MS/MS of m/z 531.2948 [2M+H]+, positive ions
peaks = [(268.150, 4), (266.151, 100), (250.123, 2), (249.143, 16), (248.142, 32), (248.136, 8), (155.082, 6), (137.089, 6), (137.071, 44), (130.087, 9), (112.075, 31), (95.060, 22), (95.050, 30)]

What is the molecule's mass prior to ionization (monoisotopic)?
265.1426
Proposed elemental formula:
C13H19N3O3
Q: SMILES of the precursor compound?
Cn1cc(CCC(=O)NC2CCCC2C(=O)O)cn1
Which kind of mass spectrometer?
Bruker timsTOF Pro 2
Which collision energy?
stepped 20/40/60 eV
Collision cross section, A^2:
220.3
